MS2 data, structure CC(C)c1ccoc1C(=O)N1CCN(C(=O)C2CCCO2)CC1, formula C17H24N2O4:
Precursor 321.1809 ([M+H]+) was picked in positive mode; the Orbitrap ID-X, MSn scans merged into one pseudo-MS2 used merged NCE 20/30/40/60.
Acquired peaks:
321.181 ... 33 [C17H25N2O4+]; 229.118 ... 8; 223.144 ... 41 [C12H19N2O2+]; 211.108 ... 8 [C10H15N2O3+]; 188.082 ... 9; 180.102 ... 13 [C10H14NO2+]; 137.059 ... 100 [C8H9O2+]; 119.049 ... 8 [C8H7O+]; 109.065 ... 17 [C7H9O+]; 109.028 ... 17 [C6H5O2+];
95.049 ... 6 [C6H7O+]; 91.054 ... 20 [C7H7+]; 81.070 ... 18 [C6H9+]; 81.033 ... 5 [C5H5O+]; 79.054 ... 17 [C6H7+]; 71.049 ... 42 [C4H7O+]; 65.038 ... 10 [C5H5+]; 53.039 ... 15 [C4H5+]; 43.054 ... 5 [C3H7+]; 41.038 ... 5 [C3H5+]
